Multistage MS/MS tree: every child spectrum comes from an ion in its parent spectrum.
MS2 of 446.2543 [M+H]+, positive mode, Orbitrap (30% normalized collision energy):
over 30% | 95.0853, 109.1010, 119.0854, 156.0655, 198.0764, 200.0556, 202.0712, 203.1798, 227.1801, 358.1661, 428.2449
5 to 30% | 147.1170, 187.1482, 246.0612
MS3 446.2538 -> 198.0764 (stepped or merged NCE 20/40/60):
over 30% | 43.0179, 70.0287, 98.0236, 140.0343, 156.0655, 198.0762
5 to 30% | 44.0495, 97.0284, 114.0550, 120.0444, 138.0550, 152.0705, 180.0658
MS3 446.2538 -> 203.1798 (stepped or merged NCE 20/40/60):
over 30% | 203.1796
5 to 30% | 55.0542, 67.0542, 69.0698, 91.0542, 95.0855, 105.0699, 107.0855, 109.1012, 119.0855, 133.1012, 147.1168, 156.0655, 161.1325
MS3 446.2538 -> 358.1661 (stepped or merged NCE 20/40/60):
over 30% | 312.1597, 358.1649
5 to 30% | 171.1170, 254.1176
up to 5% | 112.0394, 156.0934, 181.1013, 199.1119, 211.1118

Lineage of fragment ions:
C25H36NO6+ -(C16H24O2)-> C9H12NO4+
C25H36NO6+ -(C10H13NO6)-> C15H23+
C25H36NO6+ -(C5H12O)-> C20H24NO5+
Formula	C25H35NO6
Smiles	CC=C(C)C1C=CC2CC(C)CC(C)C2C1C(O)=C1C(=O)NC(CC(C)(O)C(=O)O)C1=O
Reported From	Chaetomium globosum
